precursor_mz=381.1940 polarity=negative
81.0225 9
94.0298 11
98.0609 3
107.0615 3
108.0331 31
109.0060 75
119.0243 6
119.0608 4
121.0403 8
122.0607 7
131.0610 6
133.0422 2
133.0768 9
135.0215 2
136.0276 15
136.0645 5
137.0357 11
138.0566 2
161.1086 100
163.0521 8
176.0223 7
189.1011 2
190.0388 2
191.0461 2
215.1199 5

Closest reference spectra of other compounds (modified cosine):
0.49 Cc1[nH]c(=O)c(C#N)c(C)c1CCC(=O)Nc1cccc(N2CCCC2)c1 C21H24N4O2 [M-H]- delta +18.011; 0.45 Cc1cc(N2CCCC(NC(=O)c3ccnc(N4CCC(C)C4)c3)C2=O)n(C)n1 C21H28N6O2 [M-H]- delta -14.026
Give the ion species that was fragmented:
[M-H]-
Which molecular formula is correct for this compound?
C21H26N4O3
Precursor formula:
C21H25N4O3-
MS2 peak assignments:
161.1086 C10H13N2-; 109.0060 C4HN2O2-; 108.0331 C5H4N2O-
Inferred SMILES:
CC(NC(=O)c1coc(C2CCC2)n1)C(=O)Nc1cccc(N2CCCC2)c1
Which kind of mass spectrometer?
Bruker timsTOF Pro 2
Which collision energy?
60 eV
CCS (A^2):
207.7
